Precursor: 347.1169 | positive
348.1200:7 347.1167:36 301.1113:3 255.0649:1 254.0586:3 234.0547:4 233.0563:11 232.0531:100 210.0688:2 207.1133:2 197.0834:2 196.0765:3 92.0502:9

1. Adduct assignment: [M+H]+
2. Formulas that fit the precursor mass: C16H24ClO4P (-1.3 ppm), C18H19ClN2O3 (+3.5 ppm), C16H23FO3S2 (+6.8 ppm); 91 CHNOPSFCl formulas within 10 ppm
3. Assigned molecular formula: C18H19ClN2O3
4. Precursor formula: C18H20ClN2O3+
5. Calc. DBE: 10
6. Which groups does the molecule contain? carboxylic acid, tertiary amine, benzene ring, pyridine, pyrrolidine, aryl chloride
7. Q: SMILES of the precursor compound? O=C(O)C1CCCN1Cc1cc(Cl)ccc1OCc1cccnc1
8. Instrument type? Bruker timsTOF Pro 2
9. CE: 20 eV
